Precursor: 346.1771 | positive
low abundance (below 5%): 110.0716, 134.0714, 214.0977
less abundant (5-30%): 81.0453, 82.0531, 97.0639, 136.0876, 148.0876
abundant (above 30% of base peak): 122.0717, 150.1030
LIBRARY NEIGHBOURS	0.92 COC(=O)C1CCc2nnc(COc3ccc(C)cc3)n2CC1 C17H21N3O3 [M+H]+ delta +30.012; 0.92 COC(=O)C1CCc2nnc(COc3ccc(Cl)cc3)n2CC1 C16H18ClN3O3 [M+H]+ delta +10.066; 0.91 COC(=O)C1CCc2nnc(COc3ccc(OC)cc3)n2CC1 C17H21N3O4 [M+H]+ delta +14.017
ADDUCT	[M+H]+
FORMULA	C18H23N3O4
PRECURSOR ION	C18H24N3O4+
SMILES	CCOc1ccccc1OCc1nnc2n1CCC(C(=O)OC)CC2
NAME	methyl 3-[(2-ethoxyphenoxy)methyl]-5H,6H,7H,8H,9H-[1,2,4]triazolo[4,3-a]azepine-7-carboxylate
INSTRUMENT	Bruker timsTOF Pro 2
COLLISION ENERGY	60 eV
CCS	181.6
